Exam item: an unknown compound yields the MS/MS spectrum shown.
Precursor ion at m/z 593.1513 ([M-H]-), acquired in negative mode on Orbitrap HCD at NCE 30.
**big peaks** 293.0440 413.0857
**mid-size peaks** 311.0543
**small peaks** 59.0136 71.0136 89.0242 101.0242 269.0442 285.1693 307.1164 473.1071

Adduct [M-H]- -> M = 593.1513 + 1.0073 = 594.1586 Da
We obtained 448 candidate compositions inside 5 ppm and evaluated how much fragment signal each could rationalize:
C27H30O15 +0.2 ppm, 100%
C27H21F3N8O5 -0.2 ppm, 100%
C30H33Cl2FO7 -0.3 ppm, 100%
C22H27N8O10P -0.3 ppm, 100%
Parsimony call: C27H30O15 (+0.2 ppm, RDBE 13) beats C27H21F3N8O5, which covers the fragments equally but needs more heteroatom kinds.
Going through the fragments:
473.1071 C23H21O11-, loss of C4H8O4
413.0857 C21H17O9-, loss of a hexose (C6H12O6)
311.0543 C17H11O6-, loss of C10H18O9
293.0440 C17H9O5-, loss of C10H20O10
101.0242 C4H5O3-, loss of C23H24O12
89.0242 C3H5O3-, loss of C24H24O12
71.0136 C3H3O2-, loss of C24H26O13
59.0136 C2H3O2-, loss of C25H26O13; acetate or sugar cross-ring ion
Natural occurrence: Cannabis sativa, Trollius ledebouri, Adonis aleppica
Solution: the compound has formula C27H30O15 and SMILES O=c1cc(-c2ccc(O)cc2)oc2c(C3OC(CO)C(O)C(O)C3OC3OC(CO)C(O)C(O)C3O)c(O)cc(O)c12.
